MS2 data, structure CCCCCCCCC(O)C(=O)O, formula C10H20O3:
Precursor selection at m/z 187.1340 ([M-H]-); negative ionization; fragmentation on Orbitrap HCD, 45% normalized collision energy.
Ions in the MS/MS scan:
**major (> 30 %)** 141.1277 [C9H17O-]
**moderate (5–30 %)** 139.1120 [C9H15O-]
**minor (≤ 5 %)** 55.0183 [C3H3O-]	113.0966 [C7H13O-]	169.1225 [C10H17O2-]	187.1330 [C10H19O3-]
